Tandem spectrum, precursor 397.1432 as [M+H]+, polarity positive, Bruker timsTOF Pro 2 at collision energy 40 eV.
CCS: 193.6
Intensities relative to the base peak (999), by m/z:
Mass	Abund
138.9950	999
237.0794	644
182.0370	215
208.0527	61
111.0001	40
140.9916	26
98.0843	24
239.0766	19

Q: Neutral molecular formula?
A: C21H21ClN4O2
Q: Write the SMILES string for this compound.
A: c1(=O)c2ccccc2nc(CN2CCN(C(=O)c3ccc(Cl)cc3)CC2)n1C
